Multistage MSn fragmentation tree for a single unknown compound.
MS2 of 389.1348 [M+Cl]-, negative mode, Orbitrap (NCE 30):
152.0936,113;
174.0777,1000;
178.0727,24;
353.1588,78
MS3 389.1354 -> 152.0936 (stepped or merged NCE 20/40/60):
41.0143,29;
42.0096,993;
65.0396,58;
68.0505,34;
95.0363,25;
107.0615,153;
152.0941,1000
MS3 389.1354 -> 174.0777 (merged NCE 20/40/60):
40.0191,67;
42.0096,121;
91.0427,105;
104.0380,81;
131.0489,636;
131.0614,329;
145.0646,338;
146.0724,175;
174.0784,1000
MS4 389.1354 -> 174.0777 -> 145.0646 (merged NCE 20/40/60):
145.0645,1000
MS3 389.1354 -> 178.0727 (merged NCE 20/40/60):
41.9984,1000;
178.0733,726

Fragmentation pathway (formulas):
C15H18ClN10O- -(C9H8ClN5O)-> C6H10N5-
C15H18ClN10O- -(C7H10ClN5O)-> C8H8N5- -(HN2)-> C8H7N3-
C15H18ClN10O- -(C8H10ClN5)-> C7H8N5O-
What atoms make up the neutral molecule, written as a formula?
C15H18N10O
Structure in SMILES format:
Cc1nnnn1-c1cccc(NC(=O)NC2CCc3nnnn3CC2)c1
